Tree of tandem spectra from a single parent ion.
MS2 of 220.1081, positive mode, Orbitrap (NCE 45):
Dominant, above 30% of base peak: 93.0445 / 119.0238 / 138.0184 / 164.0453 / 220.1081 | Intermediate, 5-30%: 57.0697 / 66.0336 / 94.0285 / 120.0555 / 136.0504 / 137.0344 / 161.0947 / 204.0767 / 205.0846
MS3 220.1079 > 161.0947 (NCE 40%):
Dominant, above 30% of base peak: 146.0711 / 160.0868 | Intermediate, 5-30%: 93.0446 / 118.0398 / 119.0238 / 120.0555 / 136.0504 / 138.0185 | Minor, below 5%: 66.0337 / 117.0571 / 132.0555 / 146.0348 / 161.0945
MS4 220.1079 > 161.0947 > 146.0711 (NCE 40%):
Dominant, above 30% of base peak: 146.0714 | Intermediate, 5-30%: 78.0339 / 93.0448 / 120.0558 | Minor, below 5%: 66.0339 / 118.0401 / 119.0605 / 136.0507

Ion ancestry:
C11H14N3O2+ -(C2H3O2)-> C9H11N3+ -(CH3)-> C8H8N3+
adduct: [M+H]+
formula: C11H13N3O2
smiles: CC(C)(C)c1nnc2ccc(C(=O)O)cn12
